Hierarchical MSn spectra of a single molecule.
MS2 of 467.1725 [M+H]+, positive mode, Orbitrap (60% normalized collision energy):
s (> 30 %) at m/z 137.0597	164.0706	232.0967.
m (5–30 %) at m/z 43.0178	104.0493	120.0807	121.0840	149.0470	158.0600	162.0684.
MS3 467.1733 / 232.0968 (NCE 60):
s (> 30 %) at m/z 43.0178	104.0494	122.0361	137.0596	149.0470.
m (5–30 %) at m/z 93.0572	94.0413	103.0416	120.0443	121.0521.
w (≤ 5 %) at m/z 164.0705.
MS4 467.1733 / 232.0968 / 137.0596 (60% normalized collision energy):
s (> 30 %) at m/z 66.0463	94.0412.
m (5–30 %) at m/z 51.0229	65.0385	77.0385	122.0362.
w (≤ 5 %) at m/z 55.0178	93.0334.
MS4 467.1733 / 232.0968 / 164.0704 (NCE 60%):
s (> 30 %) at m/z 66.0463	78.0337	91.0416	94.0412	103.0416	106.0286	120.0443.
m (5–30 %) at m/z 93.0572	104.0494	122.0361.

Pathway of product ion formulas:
C24H24FN4O5+, minus C11H10FN3O2 gives C13H14NO3+, minus C5H5NO gives C8H9O2+
Question: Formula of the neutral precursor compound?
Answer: C24H23FN4O5
Question: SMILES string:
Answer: c1(OC)cccc(-c2nc(COC(=O)c3nnn(-c4ccc(C)c(F)c4)c3C)c(C)o2)c1OC
